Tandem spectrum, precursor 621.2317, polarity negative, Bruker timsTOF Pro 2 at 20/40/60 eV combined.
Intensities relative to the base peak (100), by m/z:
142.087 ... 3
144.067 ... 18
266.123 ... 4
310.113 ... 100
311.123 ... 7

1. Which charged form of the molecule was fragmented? [2M-H]-
2. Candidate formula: C15H21NO4S
3. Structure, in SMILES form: Cc1ccc(CCCC(=O)NC2(C(=O)O)CCOCC2)s1
